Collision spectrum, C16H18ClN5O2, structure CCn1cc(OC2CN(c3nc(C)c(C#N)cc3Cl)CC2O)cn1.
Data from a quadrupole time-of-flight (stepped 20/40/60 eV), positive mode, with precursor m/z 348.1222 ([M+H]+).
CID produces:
113.072 = 11 C5H9N2O+; 123.995 = 4 C6H3ClN+; 151.007 = 6 C7H4ClN2+; 155.061 = 8; 156.067 = 9; 163.087 = 4 C9H11N2O+; 167.048 = 3; 180.033 = 31 C8H7ClN3+; 182.072 = 5 C11H8N3+; 183.079 = 8; 191.036 = 6; 192.033 = 21 C9H7ClN3+; 208.065 = 7 C10H11ClN3+; 210.044 = 5 C9H9ClN3O+; 218.049 = 62 C11H9ClN3+; 220.065 = 6 C11H11ClN3+; 236.060 = 18 C11H11ClN3O+; 348.123 = 100 C16H19ClN5O2+
Collision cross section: 186.9
